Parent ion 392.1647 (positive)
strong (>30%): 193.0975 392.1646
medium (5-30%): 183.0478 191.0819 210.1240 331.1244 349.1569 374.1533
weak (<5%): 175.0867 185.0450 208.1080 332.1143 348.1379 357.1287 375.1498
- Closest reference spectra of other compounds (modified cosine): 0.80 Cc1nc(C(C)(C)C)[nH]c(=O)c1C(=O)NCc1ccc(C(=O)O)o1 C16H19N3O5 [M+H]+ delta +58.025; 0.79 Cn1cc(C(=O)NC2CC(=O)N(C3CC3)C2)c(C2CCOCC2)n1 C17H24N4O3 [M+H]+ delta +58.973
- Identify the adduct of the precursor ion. [M+H]+
- Formulas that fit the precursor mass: C19H25N3O4S (+2.2 ppm), C24H22FNO3 (-2.4 ppm), C15H21N9O2S (+9.0 ppm); 105 CHNOPSFCl formulas within 10 ppm
- Neutral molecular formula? C19H25N3O4S
- Deduce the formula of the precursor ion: C19H26N3O4S+
- Identify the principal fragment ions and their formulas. 374.1533 C19H24N3O3S+, 348.1379 C17H22N3O3S+, 210.1240 C10H16N3O2+, 193.0975 C10H13N2O2+, 191.0819 C10H11N2O2+, 183.0478 C9H11O2S+
- Which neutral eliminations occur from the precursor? H2O (water) to 374.1533
- Output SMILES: Cc1ccc(CNC(=O)c2nn(C)c3c2CC(C)OC3C)cc1S(C)(=O)=O
- Which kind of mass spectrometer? Bruker timsTOF Pro 2
- CE: 20 eV
- CCS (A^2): 193.3
